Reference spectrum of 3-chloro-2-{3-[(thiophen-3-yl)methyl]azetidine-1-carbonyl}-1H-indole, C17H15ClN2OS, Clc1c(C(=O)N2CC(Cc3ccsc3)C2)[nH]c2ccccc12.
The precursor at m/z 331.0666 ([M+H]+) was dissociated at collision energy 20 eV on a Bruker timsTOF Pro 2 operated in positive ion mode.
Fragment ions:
mz <- c(135.0266, 137.0426, 152.0267, 154.0691, 178.0061, 207.0324, 331.0666)
h <- c(4, 29, 5, 24, 100, 2, 29)
label <- c("C8H7S+", "C8H9S+", "C8H7ClN+", "C8H12NS+", "C9H5ClNO+", "C10H8ClN2O+", "C17H16ClN2OS+")
Collision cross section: 172.2
